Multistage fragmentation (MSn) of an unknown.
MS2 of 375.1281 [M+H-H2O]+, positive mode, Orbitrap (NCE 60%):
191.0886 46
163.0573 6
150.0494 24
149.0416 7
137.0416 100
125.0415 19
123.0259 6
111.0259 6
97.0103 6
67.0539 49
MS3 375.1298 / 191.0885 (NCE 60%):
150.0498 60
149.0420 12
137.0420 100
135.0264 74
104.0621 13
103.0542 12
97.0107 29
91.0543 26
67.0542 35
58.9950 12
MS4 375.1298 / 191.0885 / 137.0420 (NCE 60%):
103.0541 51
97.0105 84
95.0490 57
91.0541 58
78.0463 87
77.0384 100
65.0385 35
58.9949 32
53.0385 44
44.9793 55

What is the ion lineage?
C20H24ClN2OS+, minus C8H9ClN2O gives C12H15S+, minus C4H6 gives C8H9S+
Write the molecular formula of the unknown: C20H25ClN2O2S
Predicted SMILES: c1cc(C2(CNC(=O)NCc3ccc(Cl)cc3)CCCC2)sc1C(C)O
